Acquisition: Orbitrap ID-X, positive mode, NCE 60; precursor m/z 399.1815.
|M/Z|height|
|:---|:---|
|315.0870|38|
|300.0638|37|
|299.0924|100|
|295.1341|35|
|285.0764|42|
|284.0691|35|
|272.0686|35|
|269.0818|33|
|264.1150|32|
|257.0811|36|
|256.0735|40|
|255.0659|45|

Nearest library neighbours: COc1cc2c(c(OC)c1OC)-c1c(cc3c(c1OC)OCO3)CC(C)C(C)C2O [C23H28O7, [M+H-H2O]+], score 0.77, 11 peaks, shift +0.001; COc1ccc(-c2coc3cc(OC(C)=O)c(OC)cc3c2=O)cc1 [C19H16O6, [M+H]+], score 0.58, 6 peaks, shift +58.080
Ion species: [M+H-H2O]+
Give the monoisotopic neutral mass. 416.1835
Chemical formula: C23H28O7
Which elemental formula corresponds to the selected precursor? C23H27O6+
The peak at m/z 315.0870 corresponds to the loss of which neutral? C6H12
Into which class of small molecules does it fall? Phenylpropanoids and polyketides > Tannins > Hydrolyzable tannins
Record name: Schisandrol B
Compound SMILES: COc1cc2c(c(OC)c1OC)-c1c(cc3c(c1OC)OCO3)CC(C)C(C)(O)C2
Source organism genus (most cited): Schisandra
